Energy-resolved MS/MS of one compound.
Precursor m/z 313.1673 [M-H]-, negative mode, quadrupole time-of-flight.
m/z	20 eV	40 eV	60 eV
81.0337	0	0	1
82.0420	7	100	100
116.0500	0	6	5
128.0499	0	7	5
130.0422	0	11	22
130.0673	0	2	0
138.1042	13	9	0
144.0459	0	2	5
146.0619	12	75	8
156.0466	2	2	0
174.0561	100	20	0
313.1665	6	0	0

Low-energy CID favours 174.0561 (C10H8NO2-), whereas high-energy CID favours 82.0420 (C3H4N3-).
fragments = 174.0561 C10H8NO2-, 146.0619 C9H8NO-, 138.1042 C7H12N3-, 130.0422 C7H4N3-, 82.0420 C3H4N3-
formula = C17H22N4O2
name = 3-(1-tert-butyl-1H-pyrazol-5-yl)-1-(2-hydroxy-2,3-dihydro-1H-inden-1-yl)urea
smiles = CC(C)(C)n1nccc1NC(=O)NC1c2ccccc2CC1O
